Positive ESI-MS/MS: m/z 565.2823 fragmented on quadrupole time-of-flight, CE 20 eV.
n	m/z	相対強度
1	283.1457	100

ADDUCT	[2M+H]+
FORMULA	C14H19FN2O3
FRAGMENTS	283.1457 C14H20FN2O3+
